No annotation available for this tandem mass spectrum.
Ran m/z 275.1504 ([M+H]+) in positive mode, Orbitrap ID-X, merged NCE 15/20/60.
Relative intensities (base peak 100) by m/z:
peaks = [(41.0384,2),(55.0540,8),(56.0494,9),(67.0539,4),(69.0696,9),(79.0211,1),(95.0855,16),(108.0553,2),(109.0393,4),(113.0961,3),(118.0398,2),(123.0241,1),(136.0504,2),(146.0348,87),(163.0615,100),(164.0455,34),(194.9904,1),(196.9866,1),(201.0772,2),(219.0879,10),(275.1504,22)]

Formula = C14H18N4O2
Smiles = CC1(C)CC(NC(=O)c2cnn3cccnc23)CCO1
